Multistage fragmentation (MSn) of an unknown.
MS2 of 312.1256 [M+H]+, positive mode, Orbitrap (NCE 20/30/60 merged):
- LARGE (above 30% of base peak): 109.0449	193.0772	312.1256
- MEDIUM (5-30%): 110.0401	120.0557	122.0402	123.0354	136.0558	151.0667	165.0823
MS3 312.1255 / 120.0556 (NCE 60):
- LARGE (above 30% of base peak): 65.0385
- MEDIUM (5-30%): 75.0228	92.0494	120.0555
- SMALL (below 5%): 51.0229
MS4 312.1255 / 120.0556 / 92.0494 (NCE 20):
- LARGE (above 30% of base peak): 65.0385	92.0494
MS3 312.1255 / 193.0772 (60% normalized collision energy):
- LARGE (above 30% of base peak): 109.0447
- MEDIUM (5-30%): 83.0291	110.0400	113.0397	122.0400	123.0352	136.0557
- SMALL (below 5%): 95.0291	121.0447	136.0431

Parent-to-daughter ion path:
C16H15FN5O+, minus C10H9FN2O gives C6H6N3+, minus N2 gives C6H6N+
C16H15FN5O+, minus C6H5N3 gives C10H10FN2O+
1. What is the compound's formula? C16H14FN5O
2. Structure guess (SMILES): CC(=NNC(=O)Cn1nc2ccccc2n1)c1ccc(F)cc1
